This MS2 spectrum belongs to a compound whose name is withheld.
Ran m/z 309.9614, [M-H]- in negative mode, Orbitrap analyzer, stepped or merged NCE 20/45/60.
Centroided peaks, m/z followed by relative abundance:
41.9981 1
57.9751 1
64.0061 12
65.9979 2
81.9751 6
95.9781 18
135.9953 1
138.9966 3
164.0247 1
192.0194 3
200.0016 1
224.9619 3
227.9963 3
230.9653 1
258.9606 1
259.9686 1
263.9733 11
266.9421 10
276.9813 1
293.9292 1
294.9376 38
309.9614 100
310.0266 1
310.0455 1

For [M-H]- the neutral molecule weighs 309.9614 + 1.0073 = 310.9687.
Mass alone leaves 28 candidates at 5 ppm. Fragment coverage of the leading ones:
C12H7Cl2N3OS 0.0 ppm, 100%
C11H7ClN3O2PS +0.5 ppm, 100%
C6H8ClF2NO7S +2.8 ppm, 86%
C8H8ClFN3O3PS -3.1 ppm, 84%
C9H8Cl2FN3O2S -3.7 ppm, 82%
Equal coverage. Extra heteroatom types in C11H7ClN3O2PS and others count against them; C12H7Cl2N3OS stands (0.0 ppm, RDBE 10).
Fragment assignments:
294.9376 C11H3Cl2N3OS-, loss of a methyl radical (CH3)
263.9733 C11H4Cl2N3O-, loss of CH2S
192.0194 C11H2N3O-, loss of CH4Cl2S
Fragment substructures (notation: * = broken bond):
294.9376 *Sc1nc(-c2ccc(Cl)cc2Cl)[nH]c(=O)c1C#N
263.9733 *c1nc(-c2ccc(Cl)cc2Cl)[nH]c(=O)c1C#N
We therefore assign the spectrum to CSc1nc(-c2ccc(Cl)cc2Cl)[nH]c(=O)c1C#N, a compound of formula C12H7Cl2N3OS.
